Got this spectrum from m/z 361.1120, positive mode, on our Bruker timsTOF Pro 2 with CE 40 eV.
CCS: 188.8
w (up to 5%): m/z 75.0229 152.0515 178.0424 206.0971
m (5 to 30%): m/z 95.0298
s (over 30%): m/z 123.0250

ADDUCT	[M+H]+
CANDIDATE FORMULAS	C19H18ClFN2O2 (+1.8 ppm), C18H23Cl2FO2 (-3.3 ppm), C12H15ClF2N8O (+6.1 ppm); 110 CHNOPSFCl formulas within 10 ppm
FORMULA	C19H18ClFN2O2
FRAGMENTS	206.0971 C12H13FNO+; 123.0250 C7H4FO+; 95.0298 C6H4F+
SMILES	O=C(Nc1ccc(Cl)cc1)C1CCN(C(=O)c2ccc(F)cc2)CC1
